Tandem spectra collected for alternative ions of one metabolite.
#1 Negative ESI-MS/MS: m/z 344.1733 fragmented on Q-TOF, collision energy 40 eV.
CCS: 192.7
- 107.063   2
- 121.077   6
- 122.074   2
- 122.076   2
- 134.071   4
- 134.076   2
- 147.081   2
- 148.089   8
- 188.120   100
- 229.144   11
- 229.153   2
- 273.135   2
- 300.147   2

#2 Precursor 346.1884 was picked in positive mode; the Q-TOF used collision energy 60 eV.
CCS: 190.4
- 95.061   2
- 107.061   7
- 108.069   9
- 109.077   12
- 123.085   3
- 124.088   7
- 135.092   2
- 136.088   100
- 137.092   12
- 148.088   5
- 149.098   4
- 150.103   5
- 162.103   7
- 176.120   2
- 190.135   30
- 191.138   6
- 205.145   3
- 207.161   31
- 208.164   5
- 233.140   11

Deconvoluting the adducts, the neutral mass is 345.1806 from 344.1733 as [M-H]-; 345.1811 from 346.1884 as [M+H]+.
Question: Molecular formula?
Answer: C17H23N5O3
Question: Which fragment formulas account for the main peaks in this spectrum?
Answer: from the [M+H]+ precursor, 233.140 C12H17N4O+; 207.161 C11H19N4+; 190.135 C11H16N3+; 136.088 C7H10N3+; 109.077 C6H9N2+
Question: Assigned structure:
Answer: COCc1nocc1C(=O)NC1CCN(c2cc(C)nc(C)n2)CC1
